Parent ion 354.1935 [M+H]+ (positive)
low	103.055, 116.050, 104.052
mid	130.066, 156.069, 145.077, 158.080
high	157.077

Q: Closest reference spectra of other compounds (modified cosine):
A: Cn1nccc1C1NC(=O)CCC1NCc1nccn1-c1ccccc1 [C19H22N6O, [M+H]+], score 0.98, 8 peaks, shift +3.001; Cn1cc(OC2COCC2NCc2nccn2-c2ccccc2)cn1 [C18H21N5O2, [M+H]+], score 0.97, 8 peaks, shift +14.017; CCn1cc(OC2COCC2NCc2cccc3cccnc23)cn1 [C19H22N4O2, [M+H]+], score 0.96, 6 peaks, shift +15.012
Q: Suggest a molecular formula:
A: C19H23N5O2
Q: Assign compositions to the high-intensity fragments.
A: 157.077 C10H9N2+, 156.069 C10H8N2+, 145.077 C9H9N2+
Q: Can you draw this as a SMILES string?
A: CCn1cc(OC2COCC2NCc2nccn2-c2ccccc2)cn1
Q: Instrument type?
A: Bruker timsTOF Pro 2
Q: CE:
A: 40 eV
Q: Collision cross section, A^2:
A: 187.6
